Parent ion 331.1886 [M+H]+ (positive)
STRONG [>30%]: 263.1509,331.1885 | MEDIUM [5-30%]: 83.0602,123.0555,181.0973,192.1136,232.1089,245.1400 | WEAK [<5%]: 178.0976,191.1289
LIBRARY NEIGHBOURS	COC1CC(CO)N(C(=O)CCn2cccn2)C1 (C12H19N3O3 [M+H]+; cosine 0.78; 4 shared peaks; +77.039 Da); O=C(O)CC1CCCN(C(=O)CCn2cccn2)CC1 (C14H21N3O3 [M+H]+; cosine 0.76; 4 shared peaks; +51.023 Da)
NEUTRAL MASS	330.1804
FORMULA	C16H22N6O2
SMILES	CN1C(=O)CCC(NC(=O)CCn2cccn2)C1c1nccn1C
INSTRUMENT	Bruker timsTOF Pro 2
COLLISION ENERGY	20 eV
CCS	171.5
